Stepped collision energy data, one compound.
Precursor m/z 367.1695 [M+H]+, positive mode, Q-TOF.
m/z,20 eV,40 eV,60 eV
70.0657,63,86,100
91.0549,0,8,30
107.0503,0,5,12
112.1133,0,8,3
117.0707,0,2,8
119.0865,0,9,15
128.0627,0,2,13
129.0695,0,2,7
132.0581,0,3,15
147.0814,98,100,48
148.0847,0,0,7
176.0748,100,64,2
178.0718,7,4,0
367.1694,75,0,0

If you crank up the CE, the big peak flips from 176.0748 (C7H14NO2S+) to 70.0657 (C4H8N+).
fragments: 176.0748 C7H14NO2S+; 147.0814 C10H11O+; 132.0581 C9H8O+; 128.0627 C10H8+; 119.0865 C9H11+; 107.0503 C7H7O+; 91.0549 C7H7+; 70.0657 C4H8N+
formula: C18H26N2O4S
smiles: CCCS(=O)(=O)N1CCCC1C(=O)NCCc1ccc2c(c1)CCO2
name: N-[2-(2,3-dihydro-1-benzofuran-5-yl)ethyl]-1-(propane-1-sulfonyl)pyrrolidine-2-carboxamide
